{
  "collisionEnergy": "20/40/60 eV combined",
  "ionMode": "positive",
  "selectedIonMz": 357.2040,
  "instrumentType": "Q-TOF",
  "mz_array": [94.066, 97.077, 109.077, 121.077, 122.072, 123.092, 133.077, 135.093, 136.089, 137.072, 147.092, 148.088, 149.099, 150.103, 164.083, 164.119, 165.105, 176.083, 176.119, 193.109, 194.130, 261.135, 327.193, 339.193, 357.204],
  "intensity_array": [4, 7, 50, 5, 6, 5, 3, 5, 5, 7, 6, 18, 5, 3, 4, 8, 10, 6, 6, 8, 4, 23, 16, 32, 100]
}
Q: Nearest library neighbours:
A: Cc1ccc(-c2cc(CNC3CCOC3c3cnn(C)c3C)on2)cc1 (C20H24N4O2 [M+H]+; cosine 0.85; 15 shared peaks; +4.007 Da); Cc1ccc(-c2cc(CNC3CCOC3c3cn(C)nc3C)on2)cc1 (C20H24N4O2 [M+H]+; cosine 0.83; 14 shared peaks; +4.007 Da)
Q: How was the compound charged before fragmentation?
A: [M+H]+
Q: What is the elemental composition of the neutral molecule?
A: C18H24N6O2
Q: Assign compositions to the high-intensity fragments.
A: 339.193 C18H23N6O+, 327.193 C17H23N6O+, 261.135 C13H17N4O2+, 148.088 C8H10N3+, 109.077 C6H9N2+
Q: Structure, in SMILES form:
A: Cc1c(-c2cc(CNC3CCOC3c3cnn(C)c3C)on2)cnn1C
